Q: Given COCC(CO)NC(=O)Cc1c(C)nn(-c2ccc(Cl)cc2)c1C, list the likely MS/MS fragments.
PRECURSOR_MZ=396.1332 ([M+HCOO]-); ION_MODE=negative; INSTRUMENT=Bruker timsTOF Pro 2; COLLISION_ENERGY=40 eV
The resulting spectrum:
high, above 30% of base peak: 288.0893 / 98.0247 / 219.0697
mid, 5-30%: 350.1264 / 176.0277 / 245.0495 / 318.0999 / 178.0416 / 270.0794 / 316.0843
